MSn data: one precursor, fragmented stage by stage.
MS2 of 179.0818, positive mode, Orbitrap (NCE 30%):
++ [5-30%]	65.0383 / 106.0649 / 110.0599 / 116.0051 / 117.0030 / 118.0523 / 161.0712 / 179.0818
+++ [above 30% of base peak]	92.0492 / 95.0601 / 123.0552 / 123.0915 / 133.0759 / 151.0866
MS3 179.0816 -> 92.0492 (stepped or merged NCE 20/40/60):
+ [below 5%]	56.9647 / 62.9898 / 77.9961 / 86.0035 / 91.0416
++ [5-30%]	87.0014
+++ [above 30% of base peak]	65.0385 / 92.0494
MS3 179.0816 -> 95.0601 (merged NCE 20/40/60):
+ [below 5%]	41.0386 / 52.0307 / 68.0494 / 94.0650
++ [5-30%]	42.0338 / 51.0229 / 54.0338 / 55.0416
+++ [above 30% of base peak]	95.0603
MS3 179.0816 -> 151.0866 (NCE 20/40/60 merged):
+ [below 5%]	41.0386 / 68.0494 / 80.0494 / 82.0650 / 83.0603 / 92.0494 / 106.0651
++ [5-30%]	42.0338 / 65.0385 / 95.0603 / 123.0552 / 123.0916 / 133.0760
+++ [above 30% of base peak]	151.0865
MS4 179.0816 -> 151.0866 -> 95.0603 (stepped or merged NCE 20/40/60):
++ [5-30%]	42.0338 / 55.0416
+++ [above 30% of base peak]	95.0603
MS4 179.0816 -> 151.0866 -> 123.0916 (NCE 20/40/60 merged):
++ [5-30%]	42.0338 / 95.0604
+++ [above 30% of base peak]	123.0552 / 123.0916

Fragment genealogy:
C9H11N2O2+ -(C3H5NO2)-> C6H6N+
C9H11N2O2+ -(C4H4O2)-> C5H7N2+
C9H11N2O2+ -(CO)-> C8H11N2O+ -(C3H4O)-> C5H7N2+
C9H11N2O2+ -(CO)-> C8H11N2O+ -(CO)-> C7H11N2+
1. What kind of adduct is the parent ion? [M+H-H2O]+
2. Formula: C9H12N2O3
3. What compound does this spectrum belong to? 1-methyl-3-(oxolan-3-yl)-1H-pyrazole-4-carboxylic acid
4. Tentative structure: Cn1cc(C(=O)O)c(C2CCOC2)n1
